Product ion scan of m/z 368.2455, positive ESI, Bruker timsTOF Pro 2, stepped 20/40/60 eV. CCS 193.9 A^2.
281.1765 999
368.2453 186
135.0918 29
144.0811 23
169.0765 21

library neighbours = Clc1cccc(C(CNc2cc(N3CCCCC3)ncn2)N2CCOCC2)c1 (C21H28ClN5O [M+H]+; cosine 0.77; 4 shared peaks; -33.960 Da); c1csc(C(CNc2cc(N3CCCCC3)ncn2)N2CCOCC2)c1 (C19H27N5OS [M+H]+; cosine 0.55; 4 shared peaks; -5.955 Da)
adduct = [M+H]+
candidate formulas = C21H29N5O (+2.8 ppm), C15H31F2N5O3 (-3.5 ppm), C18H33N5OS (-6.4 ppm), C15H34ClN5O3 (+8.7 ppm); 22 CHNOPSFCl formulas within 10 ppm
formula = C21H29N5O
groups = tertiary amine; benzene ring; piperidine; morpholine; pyrimidine
smiles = C1COCCN1C(CNc1cc(N2CCCCC2)ncn1)c1ccccc1
